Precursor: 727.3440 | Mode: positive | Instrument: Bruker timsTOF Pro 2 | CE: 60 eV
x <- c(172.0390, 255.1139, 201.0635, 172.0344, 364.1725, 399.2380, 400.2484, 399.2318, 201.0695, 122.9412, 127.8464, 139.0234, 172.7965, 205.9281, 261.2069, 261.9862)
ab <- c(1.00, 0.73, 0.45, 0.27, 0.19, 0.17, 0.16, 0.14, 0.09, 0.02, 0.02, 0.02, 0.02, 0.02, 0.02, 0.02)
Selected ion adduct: [2M+H]+. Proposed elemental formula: C20H21N5O2. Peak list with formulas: 255.1139 C15H15N2O2+, 172.0390 C10H6NO2+. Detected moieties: amide, benzene ring, piperidine. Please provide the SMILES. c1ccccc1-c1nc(C(=O)N2CCC(N(C)c3cccnn3)CC2)co1.
